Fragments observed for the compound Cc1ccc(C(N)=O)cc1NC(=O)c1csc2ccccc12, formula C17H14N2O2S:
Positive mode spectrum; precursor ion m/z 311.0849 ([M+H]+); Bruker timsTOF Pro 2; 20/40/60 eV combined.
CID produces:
89.0392 (22.0) / 133.0109 (31.4) / 134.0606 (2.7) / 135.0266 (2.9) / 161.0059 (100.0) / 177.0664 (3.5) / 233.0838 (4.4) / 248.0523 (3.2) / 266.0642 (2.2) / 268.0804 (2.5) / 294.0587 (89.4) / 311.0862 (5.9)
Collision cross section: 178.9
